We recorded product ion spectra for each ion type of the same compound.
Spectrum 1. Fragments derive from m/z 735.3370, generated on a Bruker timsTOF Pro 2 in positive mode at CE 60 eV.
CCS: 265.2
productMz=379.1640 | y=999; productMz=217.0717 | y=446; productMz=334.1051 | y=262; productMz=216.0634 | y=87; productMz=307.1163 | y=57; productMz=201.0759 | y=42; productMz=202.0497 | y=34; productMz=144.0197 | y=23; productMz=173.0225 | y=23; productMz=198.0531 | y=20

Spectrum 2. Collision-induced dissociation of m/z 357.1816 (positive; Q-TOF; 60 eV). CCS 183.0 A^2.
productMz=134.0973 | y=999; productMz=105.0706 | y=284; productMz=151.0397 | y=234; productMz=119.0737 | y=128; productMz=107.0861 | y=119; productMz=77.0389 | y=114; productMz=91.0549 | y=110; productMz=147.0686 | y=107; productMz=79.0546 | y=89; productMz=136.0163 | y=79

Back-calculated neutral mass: 356.1739 from 735.3370 as [2M+Na]+; 356.1743 from 357.1816 as [M+H]+.
1. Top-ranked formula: C20H24N2O4
2. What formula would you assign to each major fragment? from the [2M+Na]+ precursor, 379.1640 C20H24N2NaO4+, 334.1051 C18H17NNaO4+, 216.0634 C10H11NNaO3+, 202.0497 C11H8NO3+
3. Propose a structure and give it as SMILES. COc1cccc(C(=O)N(C)C)c1OCC(=O)Nc1cccc(C)c1C
